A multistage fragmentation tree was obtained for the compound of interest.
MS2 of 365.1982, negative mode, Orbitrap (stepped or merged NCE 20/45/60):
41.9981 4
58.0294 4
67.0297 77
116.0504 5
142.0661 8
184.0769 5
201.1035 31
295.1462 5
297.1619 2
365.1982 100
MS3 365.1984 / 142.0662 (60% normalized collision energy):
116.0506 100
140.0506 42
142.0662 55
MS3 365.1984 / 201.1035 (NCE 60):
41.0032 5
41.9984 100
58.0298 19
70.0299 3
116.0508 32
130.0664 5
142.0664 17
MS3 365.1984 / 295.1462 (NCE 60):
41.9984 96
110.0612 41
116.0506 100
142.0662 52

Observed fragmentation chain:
C21H25N4O2-, minus C11H17N3O2 gives C10H8N-
C21H25N4O2-, minus C9H12N2O gives C12H13N2O-
Q: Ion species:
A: [M-H]-
Q: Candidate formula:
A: C21H26N4O2
Q: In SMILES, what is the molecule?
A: O=C(CCCc1c[nH]c2ccccc12)NC1CC(Cn2ccnc2)CC1O
